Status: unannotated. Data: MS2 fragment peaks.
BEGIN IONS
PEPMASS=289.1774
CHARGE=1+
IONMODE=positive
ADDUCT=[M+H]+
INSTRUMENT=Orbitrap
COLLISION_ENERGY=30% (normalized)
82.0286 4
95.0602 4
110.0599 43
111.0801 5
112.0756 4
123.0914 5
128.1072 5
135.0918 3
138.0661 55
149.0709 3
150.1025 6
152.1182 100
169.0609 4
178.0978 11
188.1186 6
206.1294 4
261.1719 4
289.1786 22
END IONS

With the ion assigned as [M+H]+, the free molecule has mass 289.1774 - 1.0073 = 288.1701.
7 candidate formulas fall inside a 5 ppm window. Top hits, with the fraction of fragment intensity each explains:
C14H20N6O +0.9 ppm, 98%
C11H21FN6O2 -3.0 ppm, 89%
C12H25N4O2P -4.8 ppm, 89%
The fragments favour C14H20N6O (+0.9 ppm; RDBE 8).
Peak-by-peak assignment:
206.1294 C11H16N3O+, loss of C3H5N3
178.0978 C9H12N3O+, loss of C5H9N3
152.1182 C8H14N3+, loss of C6H7N3O
150.1025 C8H12N3+, loss of C6H9N3O
138.0661 C6H8N3O+, loss of C8H13N3
128.1072 C7H14NO+, loss of C7H7N5
123.0914 C7H11N2+, loss of C7H10N4O
111.0801 C7H11O+, loss of C7H10N6
110.0599 C6H8NO+, loss of C8H13N5
Assign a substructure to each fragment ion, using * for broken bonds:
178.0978 *C(=O)N1CCCC(c2ncc[nH]2)C1
152.1182 *N1CCCC(c2ncc[nH]2)C1
150.1025 *N1CCCC(c2ncc[nH]2)C1
138.0661 *C(=O)Cc1cn(CC)nn1
The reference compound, CCn1cc(CC(=O)N2CCCC(c3ncc[nH]3)C2)nn1, has the formula C14H20N6O.
